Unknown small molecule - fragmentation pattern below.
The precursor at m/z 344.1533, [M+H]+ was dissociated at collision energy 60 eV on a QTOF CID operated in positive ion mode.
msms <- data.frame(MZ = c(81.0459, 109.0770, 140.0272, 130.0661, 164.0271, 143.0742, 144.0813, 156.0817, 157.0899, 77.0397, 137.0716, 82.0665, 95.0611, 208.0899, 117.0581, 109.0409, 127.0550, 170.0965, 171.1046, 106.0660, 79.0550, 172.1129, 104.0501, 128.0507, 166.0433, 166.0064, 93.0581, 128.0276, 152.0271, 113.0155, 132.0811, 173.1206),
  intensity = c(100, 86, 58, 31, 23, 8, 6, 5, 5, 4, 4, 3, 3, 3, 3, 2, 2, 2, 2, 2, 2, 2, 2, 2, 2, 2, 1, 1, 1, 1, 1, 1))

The [M+H]+ assignment implies a neutral mass of 344.1533 - 1.0073 = 343.1460 Da.
formula_candidates=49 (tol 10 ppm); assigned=C19H22ClN3O; error=+2.6 ppm; rdbe=10
Taking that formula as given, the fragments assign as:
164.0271 C9H7ClN+, loss of C10H16N2O
144.0813 C10H10N+, loss of C9H13ClN2O
143.0742 C10H9N+, loss of C9H14ClN2O
140.0272 C7H7ClN+, loss of C12H16N2O
130.0661 C9H8N+, loss of C10H15ClN2O
109.0770 C6H9N2+, loss of C13H14ClNO
81.0459 C4H5N2+, loss of C15H18ClNO
Observed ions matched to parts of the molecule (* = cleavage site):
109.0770 *Cc1cnn(CC)c1
It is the C19H22ClN3O compound drawn as C(C(=O)N1CC2(CCCC2)c2cccc(Cl)c21)c1cnn(CC)c1.
